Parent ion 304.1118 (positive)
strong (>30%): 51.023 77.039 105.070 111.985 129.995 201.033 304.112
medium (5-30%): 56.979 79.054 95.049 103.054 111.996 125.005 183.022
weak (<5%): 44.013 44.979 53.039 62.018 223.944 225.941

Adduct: [M+H]+
Candidate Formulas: C13H11F2N7 (+0.4 ppm), C11H20ClF2NO4 (-1.2 ppm), C15H17N3O2S (+1.2 ppm), C13H22NO3PS (-4.2 ppm); 22 CHNOPSFCl formulas within 5 ppm
Formula: C15H17N3O2S
Fragments: 111.985 C4H2NOS+; 105.070 C8H9+; 103.054 C8H7+; 79.054 C6H7+; 77.039 C6H5+
Diagnostic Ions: 77.039 = phenyl
Smiles: CCNC(=O)c1nc(C(=O)NCCc2ccccc2)cs1
Name: N2-ETHYL-N4-(2-PHENYLETHYL)-1,3-THIAZOLE-2,4-DICARBOXAMIDE
Instrument: Orbitrap ID-X, MSn scans merged into one pseudo-MS2
Collision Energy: NCE 20/30/40/60 merged
